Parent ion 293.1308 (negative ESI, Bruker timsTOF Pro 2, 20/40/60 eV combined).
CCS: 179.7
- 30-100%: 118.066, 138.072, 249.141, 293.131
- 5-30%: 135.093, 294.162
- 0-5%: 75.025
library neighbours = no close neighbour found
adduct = [M-H]-
neutral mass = 294.1380
candidate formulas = C15H19FN2O3 (+0.4 ppm), C13H21F3N2S (+1.1 ppm), C17H23ClO2 (-2.0 ppm), C12H20F2N2O4 (-3.5 ppm), C10H23ClN6S (-4.3 ppm); 26 CHNOPSFCl formulas within 10 ppm
formula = C15H19FN2O3
fragments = 249.141 C14H18FN2O-; 138.072 C8H9FN-; 135.093 C8H11N2-; 118.066 C8H8N-
rdbe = 7
smiles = CC1CN(C(=O)c2ccc(N(C)C)cc2F)CC1C(=O)O
name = rac-(3R,4R)-1-[4-(dimethylamino)-2-fluorobenzoyl]-4-methylpyrrolidine-3-carboxylic acid
